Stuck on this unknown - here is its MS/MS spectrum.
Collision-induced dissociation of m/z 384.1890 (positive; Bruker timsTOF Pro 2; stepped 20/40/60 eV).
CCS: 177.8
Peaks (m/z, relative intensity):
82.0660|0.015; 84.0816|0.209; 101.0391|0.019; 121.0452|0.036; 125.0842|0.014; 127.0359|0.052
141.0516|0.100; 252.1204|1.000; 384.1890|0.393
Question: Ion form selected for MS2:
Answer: [M+H]+
Question: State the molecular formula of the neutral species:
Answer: C22H23F2N3O
Question: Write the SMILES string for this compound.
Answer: Cc1nc2ccccc2n1CC1CCCN1C(=O)CCc1cc(F)ccc1F
